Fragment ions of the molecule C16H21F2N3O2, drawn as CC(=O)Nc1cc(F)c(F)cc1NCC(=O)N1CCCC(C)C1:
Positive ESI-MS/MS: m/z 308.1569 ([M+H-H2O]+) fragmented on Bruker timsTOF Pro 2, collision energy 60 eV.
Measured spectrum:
69.0700:25[C5H9+] 70.0651:33[C4H8N+] 79.0541:17[C6H7+] 81.0698:22[C6H9+] 82.0650:14[C5H8N+] 83.0728:15[C5H9N+] 84.0806:12[C5H10N+] 98.0967:100[C6H12N+] 101.0202:17 112.1125:99[C7H14N+] 113.0204:8[C6H3F2+] 128.0312:44[C6H4F2N+] 140.0309:18[C7H4F2N+] 154.0468:9[C8H6F2N+] 167.0420:78[C8H5F2N2+] 181.0575:60[C9H7F2N2+]
